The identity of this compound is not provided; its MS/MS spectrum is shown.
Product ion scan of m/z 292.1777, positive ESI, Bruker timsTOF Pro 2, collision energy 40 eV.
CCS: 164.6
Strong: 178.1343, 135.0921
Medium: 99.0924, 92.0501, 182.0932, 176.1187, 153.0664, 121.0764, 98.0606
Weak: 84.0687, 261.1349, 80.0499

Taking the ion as [M+H]+, the neutral mass is 292.1777 - 1.0073 = 291.1704 Da.
Considering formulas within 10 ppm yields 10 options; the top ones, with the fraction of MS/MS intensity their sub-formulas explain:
C11H22FN5O3 -0.8 ppm, 6%
C12H26N3O3P -2.6 ppm, 13%
C14H21N5O2 +3.1 ppm, 91%
C9H22ClN9 +6.0 ppm, 6%
C9H19F2N9 -9.4 ppm, 80%
m/z 182.0932 -> C8H12N3O2+ (from C14H21N5O2); no match within C9H19F2N9.
Top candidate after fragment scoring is C14H21N5O2 at +3.1 ppm with RDBE 7.
Major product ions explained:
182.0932 C8H12N3O2+, loss of C6H10N2
178.1343 C10H16N3+, loss of C4H6N2O2
176.1187 C10H14N3+, loss of C4H8N2O2
153.0664 C7H9N2O2+, loss of C7H13N3
135.0921 C8H11N2+, loss of C6H11N3O2
121.0764 C7H9N2+, loss of C7H13N3O2
99.0924 C5H11N2+, loss of C9H11N3O2
98.0606 C5H8NO+, loss of C9H14N4O
92.0501 C6H6N+, loss of C8H16N4O2
Which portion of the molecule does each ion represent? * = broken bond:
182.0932 *CN1CCN(C(=O)CNC(*)=O)CC1
178.1343 *N1CCN(Cc2ccccn2)CC1
176.1187 *N1CCN(Cc2ccccn2)CC1
99.0924 *CN1CCN(*)CC1
Assigned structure CNC(=O)NCC(=O)N1CCN(Cc2ccccn2)CC1; molecular formula C14H21N5O2.
Other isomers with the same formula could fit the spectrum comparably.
